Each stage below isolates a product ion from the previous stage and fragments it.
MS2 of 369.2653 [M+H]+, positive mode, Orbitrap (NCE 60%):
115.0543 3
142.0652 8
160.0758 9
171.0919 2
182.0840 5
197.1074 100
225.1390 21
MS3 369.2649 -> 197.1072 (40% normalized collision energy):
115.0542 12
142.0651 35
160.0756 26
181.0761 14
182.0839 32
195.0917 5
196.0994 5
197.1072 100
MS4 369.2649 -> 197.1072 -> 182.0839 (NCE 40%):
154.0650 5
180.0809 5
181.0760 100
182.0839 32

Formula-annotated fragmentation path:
C22H33N4O+ -(C9H20N2O)-> C13H13N2+ -(CH3)-> C12H10N2+
- Identify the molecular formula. C22H32N4O
- Annotated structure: OC(CNCc1cc2ccccc2nc1N1CCCCC1)CN1CCCC1
